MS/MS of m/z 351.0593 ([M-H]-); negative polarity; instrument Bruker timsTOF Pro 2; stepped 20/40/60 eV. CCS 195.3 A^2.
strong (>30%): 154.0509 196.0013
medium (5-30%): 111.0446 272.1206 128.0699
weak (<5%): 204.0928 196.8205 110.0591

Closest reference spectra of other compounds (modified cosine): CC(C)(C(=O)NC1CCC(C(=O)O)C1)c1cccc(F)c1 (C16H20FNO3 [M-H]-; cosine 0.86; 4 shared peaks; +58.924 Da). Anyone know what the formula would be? C14H16N4O3S2. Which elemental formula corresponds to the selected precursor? C14H15N4O3S2-. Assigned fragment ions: 196.0013 C7H6N3S2-; 154.0509 C7H8NO3-; 128.0699 C6H10NO2-; 111.0446 C6H7O2-. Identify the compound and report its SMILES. Cc1ccsc1-c1nsc(NC(=O)NC2CCC(C(=O)O)C2)n1.
